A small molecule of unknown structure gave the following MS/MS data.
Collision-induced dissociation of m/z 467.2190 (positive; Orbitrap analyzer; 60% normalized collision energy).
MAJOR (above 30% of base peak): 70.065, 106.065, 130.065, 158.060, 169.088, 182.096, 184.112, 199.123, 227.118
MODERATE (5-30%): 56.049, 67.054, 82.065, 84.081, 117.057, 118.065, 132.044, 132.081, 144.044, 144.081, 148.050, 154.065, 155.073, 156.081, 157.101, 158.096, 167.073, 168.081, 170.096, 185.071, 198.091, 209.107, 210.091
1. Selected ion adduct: [M+H]+
2. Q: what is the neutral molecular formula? C27H26N6O2
3. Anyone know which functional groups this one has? urea, benzene ring, pyridine, indole, piperidine
4. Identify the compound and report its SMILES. n1c2ccccn2c(=O)n1Cc1cccc(NC(=O)N2CCCC(c3cc4ccccc4[nH]3)C2)c1
